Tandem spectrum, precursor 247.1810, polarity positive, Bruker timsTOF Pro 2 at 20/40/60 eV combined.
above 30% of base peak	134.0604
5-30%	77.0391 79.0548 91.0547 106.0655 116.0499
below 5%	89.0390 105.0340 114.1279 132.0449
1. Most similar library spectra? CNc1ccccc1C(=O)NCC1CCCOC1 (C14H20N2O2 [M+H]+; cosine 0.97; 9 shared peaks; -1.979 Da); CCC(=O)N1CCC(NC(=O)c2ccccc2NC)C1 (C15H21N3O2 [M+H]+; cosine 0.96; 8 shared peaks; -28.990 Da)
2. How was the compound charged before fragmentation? [M+H]+
3. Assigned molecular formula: C15H22N2O
4. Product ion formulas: 134.0604 C8H8NO+; 116.0499 C8H6N+; 77.0391 C6H5+
5. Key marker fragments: 77.0391 = phenyl
6. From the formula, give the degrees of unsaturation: 6
7. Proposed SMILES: CNc1ccccc1C(=O)N1CCC(C)CC1C
